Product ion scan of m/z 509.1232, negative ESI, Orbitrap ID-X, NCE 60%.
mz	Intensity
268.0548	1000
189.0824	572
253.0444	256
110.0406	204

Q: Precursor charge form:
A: [M+Cl]-
Q: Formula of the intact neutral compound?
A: C23H24F2N4O3S
Q: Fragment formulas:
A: 110.0406 C6H5FN-
Q: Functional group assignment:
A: amide, sulfonamide, benzene ring, piperidine, pyrazole, aryl fluoride
Q: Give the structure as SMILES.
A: Cc1nn(-c2ccc(F)cc2)c(C)c1S(=O)(=O)N1CCC(C(=O)Nc2ccccc2F)CC1
